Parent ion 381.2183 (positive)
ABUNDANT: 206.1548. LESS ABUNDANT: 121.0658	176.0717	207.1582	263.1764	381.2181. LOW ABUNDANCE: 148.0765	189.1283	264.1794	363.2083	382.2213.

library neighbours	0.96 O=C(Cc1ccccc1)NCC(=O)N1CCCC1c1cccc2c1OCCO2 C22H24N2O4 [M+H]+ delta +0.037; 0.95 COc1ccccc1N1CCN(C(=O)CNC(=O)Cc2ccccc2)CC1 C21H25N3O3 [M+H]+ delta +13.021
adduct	[M+H]+
formula	C23H28N2O3
fragments	263.1764 C15H23N2O2+; 206.1548 C13H20NO+; 189.1283 C13H17O+; 176.0717 C10H10NO2+; 121.0658 C8H9O+
smiles	COc1ccc(C2CCCCCN2C(=O)CNC(=O)Cc2ccccc2)cc1
instrument	Bruker timsTOF Pro 2
collision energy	20 eV
ccs	188.4
